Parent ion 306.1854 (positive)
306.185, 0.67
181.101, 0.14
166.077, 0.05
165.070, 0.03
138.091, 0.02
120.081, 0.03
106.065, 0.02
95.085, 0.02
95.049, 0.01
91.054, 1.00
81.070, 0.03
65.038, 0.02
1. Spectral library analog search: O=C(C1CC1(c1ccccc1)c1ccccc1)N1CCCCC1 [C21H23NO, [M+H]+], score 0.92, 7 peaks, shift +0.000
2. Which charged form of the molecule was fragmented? [M+H]+
3. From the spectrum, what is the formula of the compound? C21H23NO
4. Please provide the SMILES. O=C(C1CC=CCC1)N(Cc1ccccc1)Cc1ccccc1
5. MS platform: Orbitrap ID-X
6. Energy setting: merged NCE 20/30/60
